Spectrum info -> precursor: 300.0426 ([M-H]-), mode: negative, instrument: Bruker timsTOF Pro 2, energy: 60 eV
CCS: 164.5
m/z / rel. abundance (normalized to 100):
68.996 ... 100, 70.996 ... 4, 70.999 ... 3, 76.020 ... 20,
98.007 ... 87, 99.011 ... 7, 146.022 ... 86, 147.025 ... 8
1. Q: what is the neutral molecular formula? C12H10F3N3OS
2. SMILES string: Cc1csc(CNC(=O)c2ccc(C(F)(F)F)nc2)n1
